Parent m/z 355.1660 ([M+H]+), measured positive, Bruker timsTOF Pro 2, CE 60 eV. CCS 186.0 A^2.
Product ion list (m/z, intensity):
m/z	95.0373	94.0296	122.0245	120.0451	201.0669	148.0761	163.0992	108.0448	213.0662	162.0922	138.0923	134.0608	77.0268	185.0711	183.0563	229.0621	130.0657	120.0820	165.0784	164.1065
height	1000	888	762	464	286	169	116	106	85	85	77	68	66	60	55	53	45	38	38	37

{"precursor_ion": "C20H23N2O4+", "fragments": "201.0669 C11H9N2O2+, 122.0245 C6H4NO2+, 120.0451 C7H6NO+, 95.0373 C5H5NO+, 94.0296 C5H4NO+", "formula": "C20H22N2O4", "name": "2,2-dimethyl-4-[2-(oxolan-3-yloxy)pyridine-4-carbonyl]-3,4-dihydro-2H-1,4-benzoxazine", "smiles": "CC1(C)CN(C(=O)c2ccnc(OC3CCOC3)c2)c2ccccc2O1"}
